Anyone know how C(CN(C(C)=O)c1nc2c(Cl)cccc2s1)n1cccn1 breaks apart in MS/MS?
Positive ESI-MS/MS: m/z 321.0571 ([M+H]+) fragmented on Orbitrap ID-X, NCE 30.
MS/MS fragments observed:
m/z: 211.009; 253.020; 279.047
rel. int.: 100; 22; 43
annotation: C9H8ClN2S+; C11H10ClN2OS+; C12H12ClN4S+
